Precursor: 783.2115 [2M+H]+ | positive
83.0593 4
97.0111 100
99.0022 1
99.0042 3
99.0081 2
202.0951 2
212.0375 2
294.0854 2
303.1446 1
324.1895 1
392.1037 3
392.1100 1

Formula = C18H21N3O3S2
Fragments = 97.0111 C5H5S+, 83.0593 C4H7N2+
Groups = lactam; tertiary amine; sulfonamide; benzene ring; piperazine; thiophene
Smiles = O=C1NCCc2ccc(S(=O)(=O)N3CCN(Cc4cccs4)CC3)cc21
Instrument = Bruker timsTOF Pro 2
Collision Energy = 60 eV
Ccs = 270.5
